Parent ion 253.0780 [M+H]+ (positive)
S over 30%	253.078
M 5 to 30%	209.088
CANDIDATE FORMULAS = C12H10F2N2O2 (-1.2 ppm), C15H9FN2O (+3.3 ppm), C14H14ClFO (-4.0 ppm); 11 CHNOPSFCl formulas within 5 ppm
FORMULA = C12H10F2N2O2
SMILES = Cc1nn(-c2ccc(F)cc2F)c(C)c1C(=O)O
INSTRUMENT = Orbitrap ID-X
COLLISION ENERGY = NCE 20
